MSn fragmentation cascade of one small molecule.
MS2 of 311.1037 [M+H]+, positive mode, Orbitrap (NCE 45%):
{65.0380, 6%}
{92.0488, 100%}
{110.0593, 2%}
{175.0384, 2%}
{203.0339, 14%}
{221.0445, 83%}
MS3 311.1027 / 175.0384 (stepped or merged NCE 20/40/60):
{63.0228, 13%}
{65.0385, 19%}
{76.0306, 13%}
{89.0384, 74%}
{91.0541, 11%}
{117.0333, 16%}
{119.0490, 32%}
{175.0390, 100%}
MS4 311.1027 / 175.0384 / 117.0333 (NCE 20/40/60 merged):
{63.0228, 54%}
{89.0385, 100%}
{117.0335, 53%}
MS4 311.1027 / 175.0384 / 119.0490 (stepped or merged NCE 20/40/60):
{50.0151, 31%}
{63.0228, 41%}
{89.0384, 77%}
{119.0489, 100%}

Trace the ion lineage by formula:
C17H15N2O4+, minus C7H8N2O gives C10H7O3+, minus C2H2O2 gives C8H5O+
C17H15N2O4+, minus C7H8N2O gives C10H7O3+, minus C2O2 gives C8H7O+
FORMULA: C17H14N2O4
SMILES: c1cc(OC)c2oc(=O)c(C(=O)NCc3cccnc3)cc2c1
